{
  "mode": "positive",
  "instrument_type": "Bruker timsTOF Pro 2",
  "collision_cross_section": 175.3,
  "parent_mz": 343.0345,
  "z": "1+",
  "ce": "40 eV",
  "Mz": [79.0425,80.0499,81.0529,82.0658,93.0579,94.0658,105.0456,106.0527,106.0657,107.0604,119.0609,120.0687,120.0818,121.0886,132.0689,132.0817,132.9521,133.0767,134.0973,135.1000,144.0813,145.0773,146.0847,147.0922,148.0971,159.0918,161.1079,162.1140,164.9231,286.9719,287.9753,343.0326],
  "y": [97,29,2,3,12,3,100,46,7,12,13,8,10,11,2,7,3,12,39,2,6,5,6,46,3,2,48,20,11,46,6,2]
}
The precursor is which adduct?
[M+H]+
Monoisotopic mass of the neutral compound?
342.0263
Formula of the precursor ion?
C14H16ClN2O2S2+
Major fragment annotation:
286.9719 C10H8ClN2O2S2+, 161.1079 C10H13N2+, 147.0922 C9H11N2+, 134.0973 C9H12N+, 119.0609 C7H7N2+, 105.0456 C6H5N2+, 80.0499 C5H6N+, 79.0425 C5H5N+
Assign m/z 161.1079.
C10H13N2+
Which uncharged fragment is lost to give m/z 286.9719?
C4H8
Anyone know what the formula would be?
C14H15ClN2O2S2
Calculate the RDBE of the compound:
8
Substructures:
sulfonamide, pyridine, thiophene, aryl chloride
Write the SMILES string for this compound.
CC1(C)CN(S(=O)(=O)c2sccc2Cl)C1c1ccncc1
